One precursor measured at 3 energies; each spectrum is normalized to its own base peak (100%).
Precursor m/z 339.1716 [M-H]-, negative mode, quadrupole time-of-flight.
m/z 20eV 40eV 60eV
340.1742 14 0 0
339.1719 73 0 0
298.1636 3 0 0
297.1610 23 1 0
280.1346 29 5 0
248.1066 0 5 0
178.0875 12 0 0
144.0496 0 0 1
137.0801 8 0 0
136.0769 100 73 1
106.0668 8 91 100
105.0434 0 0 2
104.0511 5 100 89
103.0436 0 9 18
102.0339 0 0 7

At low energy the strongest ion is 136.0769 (C8H10NO-), but at high energy 106.0668 (C7H8N-) outgrows it.
1. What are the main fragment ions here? 297.1610 C18H21N2O2-; 280.1346 C18H18NO2-; 178.0875 C10H12NO2-; 136.0769 C8H10NO-; 106.0668 C7H8N-; 104.0511 C7H6N-; 103.0436 C7H5N-
2. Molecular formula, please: C20H24N2O3
3. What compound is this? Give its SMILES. COCc1ccc(NC(=O)CC(NC(C)=O)c2ccc(C)cc2)cc1
